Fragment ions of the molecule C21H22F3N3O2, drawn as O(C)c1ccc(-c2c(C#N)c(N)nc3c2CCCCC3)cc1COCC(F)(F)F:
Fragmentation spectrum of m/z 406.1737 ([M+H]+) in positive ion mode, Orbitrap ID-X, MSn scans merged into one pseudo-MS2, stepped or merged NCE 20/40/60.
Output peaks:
(406.173 1.00) (328.019 0.03) (308.139 0.12) (306.160 0.09) (293.152 0.06) (292.145 0.03) (278.165 0.02) (276.150 0.07) (274.134 0.09) (261.126 0.03) (260.118 0.03) (248.118 0.03) (247.111 0.03) (246.103 0.04) (234.103 0.03) (210.102 0.03)
